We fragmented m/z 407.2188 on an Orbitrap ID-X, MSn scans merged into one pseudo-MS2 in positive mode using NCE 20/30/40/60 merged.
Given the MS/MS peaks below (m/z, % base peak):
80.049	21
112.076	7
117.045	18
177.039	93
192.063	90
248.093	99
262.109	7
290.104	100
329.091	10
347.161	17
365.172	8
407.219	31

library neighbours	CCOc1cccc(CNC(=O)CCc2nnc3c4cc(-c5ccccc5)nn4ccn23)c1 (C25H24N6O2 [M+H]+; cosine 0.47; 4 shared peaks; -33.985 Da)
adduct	[M+H]+
formula	C22H26N6O2
smiles	n1c(-c2ccccc2)cc2c3nnc(CCC(=O)NCCCOC(C)C)n3ccn12
